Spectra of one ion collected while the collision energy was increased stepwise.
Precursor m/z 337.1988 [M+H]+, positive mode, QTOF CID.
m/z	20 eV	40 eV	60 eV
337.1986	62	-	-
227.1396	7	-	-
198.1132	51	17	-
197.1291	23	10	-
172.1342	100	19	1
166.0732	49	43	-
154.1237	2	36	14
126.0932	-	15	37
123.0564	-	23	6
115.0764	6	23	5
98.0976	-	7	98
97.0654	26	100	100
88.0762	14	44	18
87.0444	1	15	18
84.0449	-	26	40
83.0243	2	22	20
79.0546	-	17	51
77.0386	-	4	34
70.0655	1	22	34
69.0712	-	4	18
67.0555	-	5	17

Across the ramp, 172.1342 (C9H18NO2+) is the base peak at the low end and 97.0654 (C6H9O+) at the high end.
Fragments: 198.1132 C10H16NO3+; 197.1291 C10H17N2O2+; 172.1342 C9H18NO2+; 166.0732 C6H8N5O+; 154.1237 C9H16NO+; 126.0932 C7H12NO+; 123.0564 C6H7N2O+; 115.0764 C6H11O2+
Formula: C15H24N6O3
Smiles: CC1CN(C(=O)NCc2nnnn2C2CC2)CC2(CCCOC2)O1
Name: N-[(1-cyclopropyl-1H-1,2,3,4-tetrazol-5-yl)methyl]-2-methyl-1,8-dioxa-4-azaspiro[5.5]undecane-4-carboxamide
